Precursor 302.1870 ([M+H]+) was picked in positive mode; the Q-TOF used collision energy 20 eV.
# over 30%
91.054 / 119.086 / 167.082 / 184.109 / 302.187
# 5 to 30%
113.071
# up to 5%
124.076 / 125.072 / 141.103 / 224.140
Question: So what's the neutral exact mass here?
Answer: 301.1790
Question: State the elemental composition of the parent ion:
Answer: C17H24N3O2+
Question: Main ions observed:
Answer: 184.109 C8H14N3O2+; 167.082 C8H11N2O2+; 119.086 C9H11+; 113.071 C5H9N2O+; 91.054 C7H7+
Question: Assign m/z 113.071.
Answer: C5H9N2O+
Question: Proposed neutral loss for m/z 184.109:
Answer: C9H10
Question: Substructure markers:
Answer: 91.054 = benzyl/tropylium
Question: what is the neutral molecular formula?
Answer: C17H23N3O2
Question: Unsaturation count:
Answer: 8
Question: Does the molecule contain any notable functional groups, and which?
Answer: lactam, urea, benzene ring, pyrrolidine
Question: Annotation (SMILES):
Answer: CCC(NC(=O)N1CCC2(CNC(=O)C2)C1)c1ccccc1
Question: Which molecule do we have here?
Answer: 8-oxo-N-[(1S)-1-phenylpropyl]-2,7-diazaspiro[4.4]nonane-2-carboxamide
